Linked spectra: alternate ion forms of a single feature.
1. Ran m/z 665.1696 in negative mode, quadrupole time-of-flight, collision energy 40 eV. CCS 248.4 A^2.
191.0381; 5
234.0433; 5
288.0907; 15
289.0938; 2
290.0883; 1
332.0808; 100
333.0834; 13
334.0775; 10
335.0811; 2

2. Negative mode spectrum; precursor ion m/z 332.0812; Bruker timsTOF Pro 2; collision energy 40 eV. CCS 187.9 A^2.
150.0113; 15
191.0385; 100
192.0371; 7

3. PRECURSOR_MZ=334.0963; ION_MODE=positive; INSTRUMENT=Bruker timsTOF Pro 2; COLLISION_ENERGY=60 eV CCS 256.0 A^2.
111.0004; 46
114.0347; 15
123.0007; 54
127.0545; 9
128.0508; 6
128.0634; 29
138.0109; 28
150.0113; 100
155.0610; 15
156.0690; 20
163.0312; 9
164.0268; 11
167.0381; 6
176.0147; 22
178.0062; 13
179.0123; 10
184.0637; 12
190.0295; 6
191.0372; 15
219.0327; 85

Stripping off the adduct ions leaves 333.0884 from 665.1696 as [2M-H]-, 333.0885 from 332.0812 as [M-H]-, 333.0890 from 334.0963 as [M+H]+.
Identify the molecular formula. C16H16ClN3O3. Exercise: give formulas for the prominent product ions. from the [2M-H]- precursor, 332.0808 C16H15ClN3O3-, 288.0907 C15H15ClN3O-, 234.0433 C11H9ClN3O-, 191.0381 C10H8ClN2-. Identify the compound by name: 1-[1-(4-chlorophenyl)-3-methyl-1H-pyrazole-4-carbonyl]pyrrolidine-3-carboxylic acid. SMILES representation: Cc1nn(-c2ccc(Cl)cc2)cc1C(=O)N1CCC(C(=O)O)C1.
